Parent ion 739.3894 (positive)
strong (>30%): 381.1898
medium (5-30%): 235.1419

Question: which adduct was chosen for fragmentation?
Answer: [2M+Na]+
Question: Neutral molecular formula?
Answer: C19H26N4O3
Question: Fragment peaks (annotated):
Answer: 381.1898 C19H26N4NaO3+; 235.1419 C11H20N2NaO2+
Question: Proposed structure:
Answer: CCN(CC(=O)NC(C)(C)C)C(=O)CCn1ncc(=O)c2ccccc21
Question: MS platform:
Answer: Bruker timsTOF Pro 2
Question: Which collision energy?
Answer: 60 eV
Question: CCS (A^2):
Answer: 254.1
